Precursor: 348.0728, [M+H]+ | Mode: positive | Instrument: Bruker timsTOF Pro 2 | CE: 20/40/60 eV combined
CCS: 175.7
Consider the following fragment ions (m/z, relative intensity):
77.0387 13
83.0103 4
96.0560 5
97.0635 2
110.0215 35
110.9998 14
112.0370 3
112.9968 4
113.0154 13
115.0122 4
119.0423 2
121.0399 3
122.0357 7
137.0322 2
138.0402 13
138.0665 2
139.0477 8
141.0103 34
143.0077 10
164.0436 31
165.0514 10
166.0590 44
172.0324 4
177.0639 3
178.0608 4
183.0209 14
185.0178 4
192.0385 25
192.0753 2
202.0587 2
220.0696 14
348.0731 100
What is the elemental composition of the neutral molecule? C14H13ClF3N3O2. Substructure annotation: amide, benzene ring, pyrazole, trifluoromethyl, aryl chloride. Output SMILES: O=C(CCOc1ccccc1Cl)Nc1cnn(CC(F)(F)F)c1.
